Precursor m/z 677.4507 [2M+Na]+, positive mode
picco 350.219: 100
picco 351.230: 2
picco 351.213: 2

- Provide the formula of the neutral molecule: C20H29N3O
- Instrument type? Bruker timsTOF Pro 2
- Which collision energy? 20 eV
- CCS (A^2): 252.5
